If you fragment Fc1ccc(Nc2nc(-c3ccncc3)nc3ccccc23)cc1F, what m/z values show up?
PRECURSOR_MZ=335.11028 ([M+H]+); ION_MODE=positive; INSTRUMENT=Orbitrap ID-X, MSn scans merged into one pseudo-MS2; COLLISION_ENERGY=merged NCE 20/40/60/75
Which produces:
mz:335.11041 | rel_int:55.3 | assignment:C19H13F2N4+
mz:206.07147 | rel_int:91.2 | assignment:C13H8N3+
mz:130.03998 | rel_int:16.9
mz:105.04469 | rel_int:100.0
mz:102.03383 | rel_int:17.9
mz:79.04145 | rel_int:14.6
mz:78.03376 | rel_int:15.3 | assignment:C5H4N+
mz:51.02297 | rel_int:35.2
